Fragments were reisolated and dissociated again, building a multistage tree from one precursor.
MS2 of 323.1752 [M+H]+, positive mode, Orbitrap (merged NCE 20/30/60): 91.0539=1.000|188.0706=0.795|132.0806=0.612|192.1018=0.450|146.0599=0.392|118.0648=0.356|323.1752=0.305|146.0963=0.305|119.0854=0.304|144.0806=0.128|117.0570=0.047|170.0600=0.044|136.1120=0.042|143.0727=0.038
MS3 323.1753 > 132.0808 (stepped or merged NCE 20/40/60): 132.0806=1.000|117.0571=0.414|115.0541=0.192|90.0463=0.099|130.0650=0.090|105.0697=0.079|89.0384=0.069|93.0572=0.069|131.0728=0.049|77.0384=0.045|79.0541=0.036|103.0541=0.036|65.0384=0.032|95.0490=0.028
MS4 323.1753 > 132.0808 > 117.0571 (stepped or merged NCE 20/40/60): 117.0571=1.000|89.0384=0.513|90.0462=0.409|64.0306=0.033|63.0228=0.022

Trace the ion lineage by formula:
C20H23N2O2+ -(C11H13NO2)-> C9H10N+ -(CH3)-> C8H7N+
Formula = C20H22N2O2
Name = N-(2-phenylpropyl)tryptophan
Smiles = CC(CNC(Cc1c[nH]c2ccccc12)C(=O)O)c1ccccc1
